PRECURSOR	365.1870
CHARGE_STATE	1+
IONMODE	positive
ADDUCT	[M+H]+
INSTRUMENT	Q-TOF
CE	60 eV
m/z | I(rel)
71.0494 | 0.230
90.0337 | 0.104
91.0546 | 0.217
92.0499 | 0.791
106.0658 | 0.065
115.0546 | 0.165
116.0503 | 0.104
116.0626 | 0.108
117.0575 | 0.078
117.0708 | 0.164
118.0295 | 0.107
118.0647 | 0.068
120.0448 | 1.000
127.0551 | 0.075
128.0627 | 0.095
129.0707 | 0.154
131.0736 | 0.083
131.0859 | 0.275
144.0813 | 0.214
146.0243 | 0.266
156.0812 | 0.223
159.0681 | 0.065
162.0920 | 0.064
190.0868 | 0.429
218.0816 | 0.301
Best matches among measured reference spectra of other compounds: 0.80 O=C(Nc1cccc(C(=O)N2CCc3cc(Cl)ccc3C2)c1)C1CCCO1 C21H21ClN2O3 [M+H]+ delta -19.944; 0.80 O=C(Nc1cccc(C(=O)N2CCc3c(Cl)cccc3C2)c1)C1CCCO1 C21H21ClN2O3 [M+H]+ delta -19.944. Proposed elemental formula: C22H24N2O3. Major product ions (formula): 190.0868 C11H12NO2+; 120.0448 C7H6NO+; 92.0499 C6H6N+. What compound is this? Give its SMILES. C1CCOC1C(=O)Nc1cccc(C(=O)N2CCc3c(C)cccc3C2)c1.
